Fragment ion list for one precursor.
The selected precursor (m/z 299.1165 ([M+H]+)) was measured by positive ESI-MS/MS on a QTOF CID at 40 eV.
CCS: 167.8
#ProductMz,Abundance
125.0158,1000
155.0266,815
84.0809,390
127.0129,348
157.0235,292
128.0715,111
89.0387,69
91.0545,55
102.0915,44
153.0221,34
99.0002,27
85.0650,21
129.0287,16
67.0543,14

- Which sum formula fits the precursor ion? C14H20ClN2O3+
- List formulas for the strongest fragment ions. 155.0266 C8H8ClO+; 153.0221 C7H6ClN2+; 128.0715 C6H10NO2+; 125.0158 C7H6Cl+; 102.0915 C5H12NO+; 91.0545 C7H7+; 89.0387 C7H5+; 84.0809 C5H10N+
- Which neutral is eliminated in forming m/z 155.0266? C6H12N2O2
- Which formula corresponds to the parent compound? C14H19ClN2O3
- Assigned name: N-[(4-chloro-2-methoxyphenyl)methyl]-3-hydroxypiperidine-1-carboxamide
- In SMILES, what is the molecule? c1cc(CNC(=O)N2CCCC(O)C2)c(OC)cc1Cl
